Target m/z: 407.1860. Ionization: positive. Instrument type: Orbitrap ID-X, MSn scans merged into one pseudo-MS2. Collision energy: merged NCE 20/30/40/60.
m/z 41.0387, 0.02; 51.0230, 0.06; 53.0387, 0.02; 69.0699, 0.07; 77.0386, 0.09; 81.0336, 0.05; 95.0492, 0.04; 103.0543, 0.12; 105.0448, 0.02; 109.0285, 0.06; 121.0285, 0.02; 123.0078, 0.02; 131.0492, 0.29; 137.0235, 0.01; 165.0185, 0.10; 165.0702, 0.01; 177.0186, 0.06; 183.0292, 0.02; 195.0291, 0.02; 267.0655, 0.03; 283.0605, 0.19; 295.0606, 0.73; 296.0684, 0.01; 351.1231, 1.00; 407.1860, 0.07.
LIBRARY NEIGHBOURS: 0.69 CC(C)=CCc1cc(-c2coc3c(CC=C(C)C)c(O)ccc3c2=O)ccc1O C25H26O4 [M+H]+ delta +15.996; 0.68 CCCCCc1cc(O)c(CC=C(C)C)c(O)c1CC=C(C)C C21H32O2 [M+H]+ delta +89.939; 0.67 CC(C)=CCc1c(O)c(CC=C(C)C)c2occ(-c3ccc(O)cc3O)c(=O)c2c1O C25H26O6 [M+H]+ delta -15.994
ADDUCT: [M+H]+
FORMULA: C25H26O5
NAME: isolupalbigenin
SMILES: CC(C)=CCc1cc(-c2coc3c(CC=C(C)C)c(O)cc(O)c3c2=O)ccc1O
REPORTED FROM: Lupinus luteus, Ulex parviflorus, Ulex airensis and others
